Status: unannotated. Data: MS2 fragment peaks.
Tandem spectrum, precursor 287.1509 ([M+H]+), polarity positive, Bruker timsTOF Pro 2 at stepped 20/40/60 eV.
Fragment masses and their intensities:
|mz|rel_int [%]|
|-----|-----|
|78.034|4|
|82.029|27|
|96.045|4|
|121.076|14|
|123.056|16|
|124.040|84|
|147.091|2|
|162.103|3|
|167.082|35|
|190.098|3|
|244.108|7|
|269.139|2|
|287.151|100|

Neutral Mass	286.1430
Precursor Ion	C15H19N4O2+
Fragments	244.108 C13H14N3O2+, 167.082 C8H11N2O2+, 124.040 C6H6NO2+, 123.056 C6H7N2O+, 121.076 C7H9N2+, 96.045 C5H6NO+, 82.029 C4H4NO+, 78.034 C5H4N+
Formula	C15H18N4O2
Rdbe	9
Groups	amide, pyridine, piperazine
Smiles	Cc1nc(C(=O)N2CCN(c3ccccn3)CC2)c(C)o1
Name	1-(2,5-dimethyl-1,3-oxazole-4-carbonyl)-4-(pyridin-2-yl)piperazine
